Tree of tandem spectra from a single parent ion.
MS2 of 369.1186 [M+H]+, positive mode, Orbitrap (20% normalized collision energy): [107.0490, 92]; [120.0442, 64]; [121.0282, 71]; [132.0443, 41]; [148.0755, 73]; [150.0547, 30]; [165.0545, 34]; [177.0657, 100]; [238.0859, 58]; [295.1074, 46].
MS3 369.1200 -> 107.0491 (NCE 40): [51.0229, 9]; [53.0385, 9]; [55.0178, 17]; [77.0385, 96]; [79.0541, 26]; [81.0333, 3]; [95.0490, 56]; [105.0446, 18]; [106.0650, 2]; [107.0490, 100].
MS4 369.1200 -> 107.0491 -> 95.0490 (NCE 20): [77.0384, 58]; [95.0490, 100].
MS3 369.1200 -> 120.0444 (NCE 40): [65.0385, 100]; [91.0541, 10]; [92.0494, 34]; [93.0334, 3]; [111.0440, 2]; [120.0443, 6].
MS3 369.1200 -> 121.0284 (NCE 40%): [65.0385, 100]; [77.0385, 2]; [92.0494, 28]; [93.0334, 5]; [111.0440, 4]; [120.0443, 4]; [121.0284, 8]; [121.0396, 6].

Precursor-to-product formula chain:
C18H17N4O5+ -(C11H10N4O4)-> C7H7O+ -(C)-> C6H7O+
{"formula": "C18H16N4O5", "smiles": "O=C(Cn1nnc2ccccc2c1=O)NC(Cc1ccc(O)cc1)C(=O)O"}
